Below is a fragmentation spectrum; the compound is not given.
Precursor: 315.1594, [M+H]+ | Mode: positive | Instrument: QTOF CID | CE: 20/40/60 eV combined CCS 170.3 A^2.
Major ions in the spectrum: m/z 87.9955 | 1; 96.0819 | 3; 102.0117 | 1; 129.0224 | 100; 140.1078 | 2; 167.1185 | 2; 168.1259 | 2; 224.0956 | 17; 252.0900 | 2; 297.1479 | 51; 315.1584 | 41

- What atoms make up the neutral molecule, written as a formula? C14H23ClN4O2
- Tentative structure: CN(C)C(=O)CC1(O)CCCN(Cc2c(Cl)cnn2C)C1
